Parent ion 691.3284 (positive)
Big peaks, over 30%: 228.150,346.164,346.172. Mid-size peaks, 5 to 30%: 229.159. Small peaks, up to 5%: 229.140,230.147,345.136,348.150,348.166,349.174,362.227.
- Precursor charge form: [2M+H]+
- Which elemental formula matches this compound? C20H19N5O
- Which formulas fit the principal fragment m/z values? 346.164 C20H20N5O+, 228.150 C14H18N3+
- Deduced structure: C(=O)(c1cc(C#N)c[nH]1)N1CCc2c(ncn2CCc2ccccc2)C1
- Which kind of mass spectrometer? Bruker timsTOF Pro 2
- CE: stepped 20/40/60 eV
- Collision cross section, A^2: 252.6
